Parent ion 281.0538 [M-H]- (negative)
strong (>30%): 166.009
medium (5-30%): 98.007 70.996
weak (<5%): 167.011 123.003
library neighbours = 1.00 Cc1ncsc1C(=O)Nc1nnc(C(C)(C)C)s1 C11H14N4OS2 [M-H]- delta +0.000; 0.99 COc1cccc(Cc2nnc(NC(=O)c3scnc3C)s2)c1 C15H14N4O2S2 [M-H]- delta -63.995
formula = C11H14N4OS2
fragments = 166.009 C6H4N3OS-, 98.007 C4H4NS-
smiles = n1nc(NC(=O)c2scnc2C)sc1CC(C)C
name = 4-methyl-N-[5-(2-methylpropyl)-1,3,4-thiadiazol-2-yl]-1,3-thiazole-5-carboxamide
instrument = Bruker timsTOF Pro 2
collision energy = 40 eV
ccs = 167.6
